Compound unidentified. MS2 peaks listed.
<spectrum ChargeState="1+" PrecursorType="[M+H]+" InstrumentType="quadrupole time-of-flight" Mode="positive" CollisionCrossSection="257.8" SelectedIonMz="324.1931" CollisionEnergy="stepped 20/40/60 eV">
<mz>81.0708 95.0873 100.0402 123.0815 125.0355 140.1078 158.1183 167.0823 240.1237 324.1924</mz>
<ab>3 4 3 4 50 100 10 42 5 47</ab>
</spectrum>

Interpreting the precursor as [M+H]+ gives M = 324.1931 - 1.0073, i.e. 323.1858 Da.
Within 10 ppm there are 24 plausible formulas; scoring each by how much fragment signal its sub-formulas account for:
C9H25N9O2S +2.0 ppm, 56%
C14H22FN7O -3.6 ppm, 67%
C16H25N3O4 +4.1 ppm, 98%
C10H26N7O3P +7.3 ppm, 56%
C13H27ClFN5O -9.3 ppm, 88%
The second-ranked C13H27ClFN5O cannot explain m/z 158.1183, whereas C16H25N3O4 assigns it as C8H16NO2+.
Fragment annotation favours C16H25N3O4, with a +4.1 ppm error and RDBE of 6.
Product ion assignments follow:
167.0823 C8H11N2O2+, loss of C8H15NO2
158.1183 C8H16NO2+, loss of C8H10N2O2
140.1078 C8H14NO+, loss of C8H12N2O3
125.0355 C5H5N2O2+, loss of C11H21NO2
123.0815 C8H11O+, loss of C8H15N3O3
100.0402 C4H6NO2+, loss of C12H20N2O2
95.0873 C7H11+, loss of C9H15N3O4
Fragments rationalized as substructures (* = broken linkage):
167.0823 *C(=O)CCc1nc(C(C)C)no1
158.1183 *N1CCCCC1CCC(=O)O
125.0355 *C(=O)CCc1nc(*)no1
Confirmed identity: 3-(1-{3-[3-(propan-2-yl)-1,2,4-oxadiazol-5-yl]propanoyl}piperidin-2-yl)propanoic acid, C16H25N3O4, C(=O)(CCc1nc(C(C)C)no1)N1CCCCC1CCC(=O)O
